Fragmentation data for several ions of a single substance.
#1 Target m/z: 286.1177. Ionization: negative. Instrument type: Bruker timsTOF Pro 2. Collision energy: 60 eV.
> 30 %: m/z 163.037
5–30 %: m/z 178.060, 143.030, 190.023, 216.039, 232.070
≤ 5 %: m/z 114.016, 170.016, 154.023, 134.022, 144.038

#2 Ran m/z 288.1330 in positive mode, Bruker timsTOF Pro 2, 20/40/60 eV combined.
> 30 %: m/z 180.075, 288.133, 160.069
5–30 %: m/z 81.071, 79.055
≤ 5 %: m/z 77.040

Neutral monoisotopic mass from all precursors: 287.1250 from 286.1177 as [M-H]-, 287.1257 from 288.1330 as [M+H]+.
Formula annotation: C13H16F3N3O
Fragment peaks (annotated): from the [M+H]+ precursor, 180.075 C6H9F3N3+; 160.069 C6H8F2N3+; 81.071 C6H9+
Propose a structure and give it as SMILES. Cc1c(C(F)(F)F)nn(C)c1NC(=O)C1CC=CCC1
